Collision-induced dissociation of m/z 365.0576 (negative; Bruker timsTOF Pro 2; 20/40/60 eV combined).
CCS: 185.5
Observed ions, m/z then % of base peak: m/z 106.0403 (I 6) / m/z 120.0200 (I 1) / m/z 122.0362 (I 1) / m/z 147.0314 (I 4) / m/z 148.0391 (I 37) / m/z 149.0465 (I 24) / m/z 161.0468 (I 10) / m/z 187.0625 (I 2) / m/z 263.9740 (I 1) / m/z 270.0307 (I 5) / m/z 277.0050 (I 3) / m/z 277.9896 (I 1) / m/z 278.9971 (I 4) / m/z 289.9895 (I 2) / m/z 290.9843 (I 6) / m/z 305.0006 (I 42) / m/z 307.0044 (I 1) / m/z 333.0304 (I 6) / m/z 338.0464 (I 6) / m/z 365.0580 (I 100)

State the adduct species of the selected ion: [M-H]-. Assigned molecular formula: C16H16Cl2N4O2. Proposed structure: COCCC(Nc1ncnc2onc(C)c12)c1ccc(Cl)c(Cl)c1.
